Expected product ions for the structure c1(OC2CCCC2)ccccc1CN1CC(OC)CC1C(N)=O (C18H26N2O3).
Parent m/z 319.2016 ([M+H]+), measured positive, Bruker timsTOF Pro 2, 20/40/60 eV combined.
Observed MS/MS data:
mz 77.040 intens 14 "C6H5+", mz 79.056 intens 8 "C6H7+", mz 107.050 intens 100 "C7H7O+", mz 175.112 intens 24 "C12H15O+", mz 251.139 intens 2 "C13H19N2O3+", mz 274.181 intens 5 "C17H24NO2+", mz 319.202 intens 25 "C18H27N2O3+"
CCS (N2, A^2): 172.9
